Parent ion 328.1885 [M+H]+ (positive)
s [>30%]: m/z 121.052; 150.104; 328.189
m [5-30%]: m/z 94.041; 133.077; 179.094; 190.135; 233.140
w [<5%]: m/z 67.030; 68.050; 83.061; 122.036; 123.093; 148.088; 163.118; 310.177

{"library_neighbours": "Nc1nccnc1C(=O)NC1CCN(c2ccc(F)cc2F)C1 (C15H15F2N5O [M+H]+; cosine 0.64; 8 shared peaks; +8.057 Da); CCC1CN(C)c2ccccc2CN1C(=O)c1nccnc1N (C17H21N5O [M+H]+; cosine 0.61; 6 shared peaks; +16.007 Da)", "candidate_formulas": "C16H21N7O (+1.4 ppm), C20H25NO3 (-6.8 ppm), C10H26ClN7O3 (+8.1 ppm); 31 CHNOPSFCl formulas within 10 ppm", "formula": "C16H21N7O", "fragments": "190.135 C11H16N3+; 150.104 C8H12N3+; 121.052 C5H5N4+", "groups": "amide, pyrimidine", "smiles": "Cc1cc(NCC(C)NC(=O)c2nccnc2N)nc(C2CC2)n1", "name": "3-amino-N-[(2S)-1-[(2-cyclopropyl-6-methylpyrimidin-4-yl)amino]propan-2-yl]pyrazine-2-carboxamide", "instrument": "Bruker timsTOF Pro 2", "collision_energy": "stepped 20/40/60 eV", "ccs": "185.9"}
